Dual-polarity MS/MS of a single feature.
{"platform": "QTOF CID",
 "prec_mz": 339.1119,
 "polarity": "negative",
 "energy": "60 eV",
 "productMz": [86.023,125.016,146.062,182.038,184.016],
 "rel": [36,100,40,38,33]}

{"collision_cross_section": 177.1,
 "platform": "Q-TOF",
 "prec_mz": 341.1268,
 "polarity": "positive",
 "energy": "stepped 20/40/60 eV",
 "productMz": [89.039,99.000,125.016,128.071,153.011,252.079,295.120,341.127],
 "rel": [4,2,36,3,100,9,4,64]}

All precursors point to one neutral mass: 340.1192 from 339.1119 as [M-H]-, 340.1195 from 341.1268 as [M+H]+.
Formula	C16H21ClN2O4
Fragments	from the [M-H]- precursor, 182.038 C9H9ClNO-; 146.062 C9H8NO-; 125.016 C7H6Cl-; 86.023 C3H4NO2-
Smiles	Cc1cc(Cl)ccc1C(=O)N1CCOC(CN(C)CC(=O)O)C1
